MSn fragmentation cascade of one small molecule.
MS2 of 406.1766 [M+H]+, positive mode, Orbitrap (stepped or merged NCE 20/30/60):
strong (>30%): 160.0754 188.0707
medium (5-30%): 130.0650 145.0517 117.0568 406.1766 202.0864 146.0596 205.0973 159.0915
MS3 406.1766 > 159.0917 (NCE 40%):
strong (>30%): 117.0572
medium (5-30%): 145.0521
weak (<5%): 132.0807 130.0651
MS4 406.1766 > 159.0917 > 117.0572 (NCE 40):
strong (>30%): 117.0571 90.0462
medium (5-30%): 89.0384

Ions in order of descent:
C23H24N3O4+ -(C13H13NO4)-> C10H11N2+ -(C2H4N)-> C8H7N+
Question: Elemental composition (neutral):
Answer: C23H23N3O4
Question: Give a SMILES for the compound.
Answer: c1cn(CCC(=O)NC(Cc2c[nH]c3ccccc23)C(=O)O)c2ccc(OC)cc12
